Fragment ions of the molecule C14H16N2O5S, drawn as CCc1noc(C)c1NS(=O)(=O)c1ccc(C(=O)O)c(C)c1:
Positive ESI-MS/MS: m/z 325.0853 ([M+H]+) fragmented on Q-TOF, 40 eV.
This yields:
77.0395 = 42
79.0548 = 42
83.0612 = 27
94.0297 = 19
107.0497 = 13
109.0533 = 21
110.0609 = 16
111.0564 = 15
125.0717 = 100
126.0792 = 32
135.0450 = 79
183.0115 = 11
